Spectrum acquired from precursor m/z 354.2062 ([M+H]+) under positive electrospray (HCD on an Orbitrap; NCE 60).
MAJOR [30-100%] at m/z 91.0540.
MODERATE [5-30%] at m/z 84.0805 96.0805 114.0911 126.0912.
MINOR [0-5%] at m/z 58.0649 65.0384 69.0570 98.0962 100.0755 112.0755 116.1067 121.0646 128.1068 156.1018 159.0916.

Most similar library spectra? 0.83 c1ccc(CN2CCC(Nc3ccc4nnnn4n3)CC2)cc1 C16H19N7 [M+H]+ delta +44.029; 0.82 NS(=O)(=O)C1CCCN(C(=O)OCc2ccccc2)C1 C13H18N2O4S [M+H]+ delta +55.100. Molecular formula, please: C22H27NO3. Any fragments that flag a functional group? 91.0540 = benzyl/tropylium, 84.0805 = tetrahydropyridinium (piperidine type). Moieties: amide, benzene ring, piperidine. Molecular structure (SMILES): Cc1ccccc1OCC(=O)N1CCCC(COCc2ccccc2)C1.
